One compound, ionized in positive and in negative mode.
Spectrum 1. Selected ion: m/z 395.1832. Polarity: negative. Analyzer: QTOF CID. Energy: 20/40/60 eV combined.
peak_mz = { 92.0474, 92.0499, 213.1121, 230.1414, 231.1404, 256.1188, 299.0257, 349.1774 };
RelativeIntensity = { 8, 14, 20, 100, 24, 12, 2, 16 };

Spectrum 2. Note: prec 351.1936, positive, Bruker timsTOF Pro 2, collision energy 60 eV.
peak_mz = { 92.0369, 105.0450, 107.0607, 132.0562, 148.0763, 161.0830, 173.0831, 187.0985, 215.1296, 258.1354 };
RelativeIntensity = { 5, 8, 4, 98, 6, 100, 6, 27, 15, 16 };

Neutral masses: 350.1850 from 395.1832 as [M+HCOO]-; 350.1863 from 351.1936 as [M+H]+.
- Which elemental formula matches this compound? C19H22N6O
- Major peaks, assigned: from the [M+HCOO]- precursor, 349.1774 C19H21N6O-; 256.1188 C13H14N5O-; 230.1414 C12H16N5-; 92.0499 C6H6N-
- Structure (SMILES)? Cc1nc(N2CCC(NC(=O)Nc3ccccc3)CC2)c2cc[nH]c2n1
